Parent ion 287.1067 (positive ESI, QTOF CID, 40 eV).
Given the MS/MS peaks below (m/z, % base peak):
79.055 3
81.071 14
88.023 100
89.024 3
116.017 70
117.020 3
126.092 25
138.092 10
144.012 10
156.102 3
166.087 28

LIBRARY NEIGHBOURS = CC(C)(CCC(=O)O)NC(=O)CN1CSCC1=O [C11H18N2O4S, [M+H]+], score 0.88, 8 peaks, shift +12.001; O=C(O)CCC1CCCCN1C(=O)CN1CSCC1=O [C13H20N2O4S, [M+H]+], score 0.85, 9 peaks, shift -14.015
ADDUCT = [M+H]+
NEUTRAL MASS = 286.0987
FORMULA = C12H18N2O4S
PRECURSOR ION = C12H19N2O4S+
FRAGMENTS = 166.087 C9H12NO2+, 144.012 C5H6NO2S+, 138.092 C8H12NO+, 126.092 C7H12NO+, 116.017 C4H6NOS+, 88.023 C3H6NS+, 81.071 C6H9+, 79.055 C6H7+
SMILES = O=C(CN1CSCC1=O)NC1CCC(C(=O)O)CC1
